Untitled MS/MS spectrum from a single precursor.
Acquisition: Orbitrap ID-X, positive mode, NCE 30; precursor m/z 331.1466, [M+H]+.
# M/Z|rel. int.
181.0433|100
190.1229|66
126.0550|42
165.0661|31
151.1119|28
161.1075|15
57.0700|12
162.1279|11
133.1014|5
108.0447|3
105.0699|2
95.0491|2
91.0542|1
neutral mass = 330.1402
formula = C18H22N2O2S
rdbe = 9
class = Phenylpropanes
groups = methoxy; aniline nitrogen; benzene ring; pyridine
name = Pyributicarb
smiles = COc1cccc(N(C)C(=S)Oc2cccc(C(C)(C)C)c2)n1
